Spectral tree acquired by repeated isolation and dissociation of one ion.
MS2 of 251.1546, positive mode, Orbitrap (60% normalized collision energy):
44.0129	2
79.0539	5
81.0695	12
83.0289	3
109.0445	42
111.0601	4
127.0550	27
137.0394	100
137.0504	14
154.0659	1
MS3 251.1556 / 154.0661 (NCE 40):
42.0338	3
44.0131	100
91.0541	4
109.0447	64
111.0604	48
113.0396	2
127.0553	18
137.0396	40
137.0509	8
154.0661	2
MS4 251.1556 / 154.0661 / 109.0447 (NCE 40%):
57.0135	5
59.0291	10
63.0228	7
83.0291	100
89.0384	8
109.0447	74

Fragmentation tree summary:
C14H20FN2O+, minus C6H11N gives C8H9FNO+, minus CH3NO gives C7H6F+
Q: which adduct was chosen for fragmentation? [M+H]+
Predicted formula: C14H19FN2O
Deduced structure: Cc1cc(F)cc(C(=O)NC2CCCC2CN)c1
